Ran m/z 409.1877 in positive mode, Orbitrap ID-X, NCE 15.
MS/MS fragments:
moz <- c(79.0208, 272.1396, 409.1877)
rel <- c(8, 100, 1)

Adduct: [M+H]+
Formula: C22H24N4O4
Class: Organoheterocyclic compounds / Pyridopyrimidines
Groups: carboxylic acid, aniline nitrogen, benzene ring, pyridine, morpholine, pyrimidine
Smiles: Cc1cc(C(C)Nc2ccccc2C(=O)O)c2nc(N3CCOCC3)cc(=O)n2c1
